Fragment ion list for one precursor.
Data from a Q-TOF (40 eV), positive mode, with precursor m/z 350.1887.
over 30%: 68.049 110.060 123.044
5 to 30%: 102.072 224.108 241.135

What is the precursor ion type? [M+H]+
Monoisotopic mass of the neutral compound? 349.1802
Can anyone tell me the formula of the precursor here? C18H25FN3O3+
Assign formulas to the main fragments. 241.135 C12H18FN2O2+; 224.108 C12H15FNO2+; 123.044 C7H7O2+; 110.060 C6H8NO+; 102.072 C5H9FN+; 68.049 C4H6N+
Deduce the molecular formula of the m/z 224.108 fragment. C12H15FNO2+
Proposed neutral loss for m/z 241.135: C6H7NO
Which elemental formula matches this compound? C18H24FN3O3
RDBE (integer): 8
Structural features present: amide; tertiary amine; pyrrolidine; furan
Resolved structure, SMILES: Cc1cc(C(=O)NCC2CC(F)CN2Cc2c(C)noc2C)c(C)o1
